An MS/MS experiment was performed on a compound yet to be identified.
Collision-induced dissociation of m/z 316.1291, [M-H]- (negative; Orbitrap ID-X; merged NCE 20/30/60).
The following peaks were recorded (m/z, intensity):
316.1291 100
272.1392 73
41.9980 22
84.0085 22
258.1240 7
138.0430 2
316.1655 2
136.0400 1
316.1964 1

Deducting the [M-H]- adduct from the precursor gives 316.1291 + 1.0073 = 317.1364 Da.
Filtering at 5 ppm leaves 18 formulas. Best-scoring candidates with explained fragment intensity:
C10H20N7O3P -0.5 ppm, 100%
C11H20ClN7O2 -1.0 ppm, 100%
C16H19N3O4 -3.7 ppm, 100%
Rather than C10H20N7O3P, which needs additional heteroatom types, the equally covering C16H19N3O4 is selected (-3.7 ppm, RDBE 9).
Annotated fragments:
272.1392 C15H18N3O2-, loss of carbon dioxide (CO2)
258.1240 C14H16N3O2-, loss of C2H2O2
84.0085 C3H2NO2-, loss of C13H16N2O2
41.9980 CNO-, loss of C15H18N2O3; cyanate
Solution: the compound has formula C16H19N3O4 and SMILES O=C(O)CN1C(=O)NC2(CCN(Cc3ccccc3)CC2)C1=O.
